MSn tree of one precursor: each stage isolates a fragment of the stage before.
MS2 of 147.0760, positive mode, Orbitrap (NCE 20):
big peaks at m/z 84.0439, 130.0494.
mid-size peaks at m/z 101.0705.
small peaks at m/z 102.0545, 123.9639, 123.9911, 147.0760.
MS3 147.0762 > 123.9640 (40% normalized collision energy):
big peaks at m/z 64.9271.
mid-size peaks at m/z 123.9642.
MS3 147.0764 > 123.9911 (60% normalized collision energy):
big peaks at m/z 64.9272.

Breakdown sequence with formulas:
C5H11N2O3+ -(CH11)-> C4N2O3+
Ion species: [M+H]+
What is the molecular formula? C5H10N2O3
Likely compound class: Carboxylic acids and derivatives / Amino acids, peptides, and analogues
Structure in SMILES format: NC(=O)CCC(N)C(=O)O
Proposed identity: glutamine
Which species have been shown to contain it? Caenorhabditis elegans, Homo sapiens, Solanum lycopersicum and others
